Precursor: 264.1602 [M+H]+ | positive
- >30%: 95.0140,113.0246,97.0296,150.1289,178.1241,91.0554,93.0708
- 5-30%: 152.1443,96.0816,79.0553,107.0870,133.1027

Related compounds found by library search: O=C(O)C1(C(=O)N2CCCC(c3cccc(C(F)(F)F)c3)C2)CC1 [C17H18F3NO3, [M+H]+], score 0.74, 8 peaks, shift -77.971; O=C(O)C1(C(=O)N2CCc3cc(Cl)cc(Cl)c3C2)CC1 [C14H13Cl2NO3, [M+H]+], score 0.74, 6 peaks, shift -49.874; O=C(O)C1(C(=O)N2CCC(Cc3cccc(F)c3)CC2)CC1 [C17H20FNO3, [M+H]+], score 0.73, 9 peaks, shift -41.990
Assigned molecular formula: C15H21NO3
Annotate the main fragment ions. 178.1241 C11H16NO+, 152.1443 C10H18N+, 150.1289 C10H16N+, 113.0246 C5H5O3+, 97.0296 C5H5O2+, 95.0140 C5H3O2+, 93.0708 C7H9+, 91.0554 C7H7+
Number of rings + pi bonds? 6
What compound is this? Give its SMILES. O=C(O)C1(C(=O)N2CCCC3(CC=CCC3)C2)CC1
Instrument: Bruker timsTOF Pro 2
CE: 40 eV
Collision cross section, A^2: 158.6
